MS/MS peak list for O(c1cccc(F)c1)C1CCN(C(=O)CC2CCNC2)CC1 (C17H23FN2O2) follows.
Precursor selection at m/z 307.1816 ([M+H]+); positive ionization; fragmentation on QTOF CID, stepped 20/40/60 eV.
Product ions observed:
307.1824:999 112.0762:472 196.1139:284 68.0496:229 84.0809:131 69.0337:38
CCS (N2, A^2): 181.0
